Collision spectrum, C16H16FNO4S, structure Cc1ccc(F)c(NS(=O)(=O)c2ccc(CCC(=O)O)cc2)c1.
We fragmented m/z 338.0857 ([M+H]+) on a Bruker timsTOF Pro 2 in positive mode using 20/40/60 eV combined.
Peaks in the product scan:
77.038	36	C6H5+
103.055	49	C8H7+
106.066	21	C7H8N+
107.049	78
124.056	306	C7H7FN+
125.064	999
140.050	34
141.058	24
149.060	55
213.022	70	C9H9O4S+
CCS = 164.2
